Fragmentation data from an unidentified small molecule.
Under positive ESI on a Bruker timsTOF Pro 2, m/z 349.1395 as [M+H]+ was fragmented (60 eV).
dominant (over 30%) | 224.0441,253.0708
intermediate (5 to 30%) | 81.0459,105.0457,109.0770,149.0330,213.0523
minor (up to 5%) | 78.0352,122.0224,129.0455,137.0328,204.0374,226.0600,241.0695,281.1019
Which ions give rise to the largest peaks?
253.0708 C11H8F3N4+; 241.0695 C10H8F3N4+; 226.0600 C10H7F3N3+; 224.0441 C10H5F3N3+; 149.0330 C5H4F3N2+; 109.0770 C6H9N2+; 105.0457 C6H5N2+; 81.0459 C4H5N2+
Neutral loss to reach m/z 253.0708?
C5H8N2
Formula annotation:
C16H15F3N6
RDBE:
11
Which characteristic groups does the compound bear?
aniline nitrogen, pyridine, pyrazole, pyrimidine, trifluoromethyl
Annotated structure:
FC(F)(F)c1cc(NCCCn2cccn2)nc(-c2cccnc2)n1
